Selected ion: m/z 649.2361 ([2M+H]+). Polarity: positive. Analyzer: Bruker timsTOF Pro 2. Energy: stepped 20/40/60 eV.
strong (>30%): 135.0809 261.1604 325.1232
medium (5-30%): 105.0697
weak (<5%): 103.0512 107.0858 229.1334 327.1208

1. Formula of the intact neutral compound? C15H20N2O4S
2. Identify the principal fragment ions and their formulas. 135.0809 C9H11O+; 105.0697 C8H9+
3. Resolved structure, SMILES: COc1ccc(C)cc1CS(=O)(=O)Cc1nnc(C(C)C)o1
